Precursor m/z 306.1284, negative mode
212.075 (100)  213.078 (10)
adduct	[M-H]-
neutral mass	307.1354
candidate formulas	C15H21N3O2S (+0.7 ppm), C14H23ClFNO3 (+2.0 ppm), C13H23FNO4P (+2.6 ppm), C13H26NO3PS (-4.6 ppm), C11H21N3O7 (-7.4 ppm); 31 CHNOPSFCl formulas within 10 ppm
formula	C15H21N3O2S
precursor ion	C15H20N3O2S-
fragments	212.075 C10H14NO2S-
smiles	CC(NS(=O)(=O)c1ccc(C(C)(C)C)cc1)c1cc[nH]n1
instrument	Bruker timsTOF Pro 2
collision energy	20 eV
ccs	187.6
